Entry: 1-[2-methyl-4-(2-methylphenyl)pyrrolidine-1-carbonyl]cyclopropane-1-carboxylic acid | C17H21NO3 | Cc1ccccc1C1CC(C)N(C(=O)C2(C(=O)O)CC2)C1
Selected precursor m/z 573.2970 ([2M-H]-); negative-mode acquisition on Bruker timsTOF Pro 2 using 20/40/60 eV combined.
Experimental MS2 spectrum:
286.1453 100 C17H20NO3-
242.1549 20 C16H20NO-
124.0764 15 C7H10NO-
145.1011 11 C11H13-
84.0443 3 C4H6NO-
131.0867 3 C10H11-
